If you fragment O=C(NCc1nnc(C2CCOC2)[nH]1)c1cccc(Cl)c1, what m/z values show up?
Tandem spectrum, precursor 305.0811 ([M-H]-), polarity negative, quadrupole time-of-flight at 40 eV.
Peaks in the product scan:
large [> 30 %] | 154.006 [C7H5ClNO-]
medium [5–30 %] | 108.055 [C5H6N3-]; 111.001 [C6H4Cl-]; 168.078
Collision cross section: 198.6
